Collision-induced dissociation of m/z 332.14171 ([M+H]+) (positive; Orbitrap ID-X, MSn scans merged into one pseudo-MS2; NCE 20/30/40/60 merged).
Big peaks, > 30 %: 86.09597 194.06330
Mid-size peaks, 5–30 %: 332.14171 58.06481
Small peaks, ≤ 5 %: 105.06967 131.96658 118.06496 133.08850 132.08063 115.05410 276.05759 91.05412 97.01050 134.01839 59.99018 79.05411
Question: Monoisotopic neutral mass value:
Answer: 331.1354
Question: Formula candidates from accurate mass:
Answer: C14H19F2N3O4 (+0.2 ppm), C10H24ClFN5O2P (+1.3 ppm), C17H21N3O2S (-3.1 ppm); 26 CHNOPSFCl formulas within 5 ppm
Question: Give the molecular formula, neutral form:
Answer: C17H21N3O2S
Question: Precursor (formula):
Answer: C17H22N3O2S+
Question: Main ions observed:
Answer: 86.09597 C5H12N+, 58.06481 C3H8N+
Question: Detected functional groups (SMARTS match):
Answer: amide; tertiary amine; furan; thiophene
Question: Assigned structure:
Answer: CCN(CC)CC(=O)N1N=C(c2cccs2)CC1c1ccco1
